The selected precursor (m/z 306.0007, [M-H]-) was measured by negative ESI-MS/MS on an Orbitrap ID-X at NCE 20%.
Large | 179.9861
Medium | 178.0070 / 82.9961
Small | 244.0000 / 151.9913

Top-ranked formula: C14H10ClNO3S
Which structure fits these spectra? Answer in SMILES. O=C(CC1(O)C(=O)Nc2ccc(Cl)cc21)c1cccs1
